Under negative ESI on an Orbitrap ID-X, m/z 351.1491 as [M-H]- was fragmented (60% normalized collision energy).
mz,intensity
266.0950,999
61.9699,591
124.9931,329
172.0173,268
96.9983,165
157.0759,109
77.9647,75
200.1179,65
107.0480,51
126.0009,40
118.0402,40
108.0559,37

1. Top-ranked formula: C16H24N4O3S
2. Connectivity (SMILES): CC(C)NC(=O)NS(=O)(=O)c1cnccc1NC1CC2CCC1C2
